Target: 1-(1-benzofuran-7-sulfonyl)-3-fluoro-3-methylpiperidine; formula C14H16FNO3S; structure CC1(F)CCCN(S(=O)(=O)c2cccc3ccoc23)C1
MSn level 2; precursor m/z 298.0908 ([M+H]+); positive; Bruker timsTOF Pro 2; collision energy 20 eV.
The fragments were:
96.082:7% C6H10N+
97.089:4% C6H11N+
117.034:11%
180.996:34% C8H5O3S+
183.011:3% C8H7O3S+
210.023:4% C9H8NO3S+
278.086:100% C14H16NO3S+
298.092:23% C14H17FNO3S+
